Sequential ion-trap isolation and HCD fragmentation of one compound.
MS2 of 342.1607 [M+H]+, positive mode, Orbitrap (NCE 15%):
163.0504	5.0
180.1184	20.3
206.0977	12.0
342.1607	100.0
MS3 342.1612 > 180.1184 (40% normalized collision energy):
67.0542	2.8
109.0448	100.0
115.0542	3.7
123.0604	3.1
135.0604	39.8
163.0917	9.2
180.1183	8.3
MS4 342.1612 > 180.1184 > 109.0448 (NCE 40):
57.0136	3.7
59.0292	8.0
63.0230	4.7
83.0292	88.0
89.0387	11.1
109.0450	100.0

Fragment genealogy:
C19H21FN3O2+ -(C8H6N2O2)-> C11H15FN+ -(C4H9N)-> C7H6F+
- Candidate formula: C19H20FN3O2
- Give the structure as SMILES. NC(=O)c1ccc(NC(=O)N2CCCC2Cc2ccc(F)cc2)cc1
